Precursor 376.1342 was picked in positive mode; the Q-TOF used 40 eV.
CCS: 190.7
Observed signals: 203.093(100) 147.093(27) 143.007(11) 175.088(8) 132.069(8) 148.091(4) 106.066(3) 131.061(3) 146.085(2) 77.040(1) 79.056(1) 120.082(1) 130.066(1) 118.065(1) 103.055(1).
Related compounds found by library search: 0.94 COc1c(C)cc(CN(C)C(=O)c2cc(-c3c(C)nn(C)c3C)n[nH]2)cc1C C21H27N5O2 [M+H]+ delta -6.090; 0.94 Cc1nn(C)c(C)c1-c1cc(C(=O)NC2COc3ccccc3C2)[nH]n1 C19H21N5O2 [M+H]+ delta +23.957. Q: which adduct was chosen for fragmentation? [M+H]+. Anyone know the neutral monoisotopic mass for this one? 375.1262. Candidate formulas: C18H19ClFN5O (+1.9 ppm), C18H18F5NO2 (+3.1 ppm), C11H21F3N5O4P (-3.7 ppm); 101 CHNOPSFCl formulas within 10 ppm. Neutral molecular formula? C18H19ClFN5O. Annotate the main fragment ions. 203.093 C10H11N4O+, 143.007 C7H5ClF+. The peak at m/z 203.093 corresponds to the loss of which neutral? C8H9ClFN. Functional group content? amide; benzene ring; pyrazole; aryl fluoride; aryl chloride. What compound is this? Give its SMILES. Cc1nn(C)c(C)c1-c1cc(C(=O)N(C)Cc2ccc(F)cc2Cl)[nH]n1.
